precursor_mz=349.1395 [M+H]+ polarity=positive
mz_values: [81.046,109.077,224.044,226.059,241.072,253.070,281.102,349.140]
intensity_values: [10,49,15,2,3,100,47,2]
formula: C16H15F3N6
smiles: FC(F)(F)c1cc(NCCCn2cccn2)nc(-c2cccnc2)n1
instrument: Bruker timsTOF Pro 2
collision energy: 40 eV
ccs: 181.4
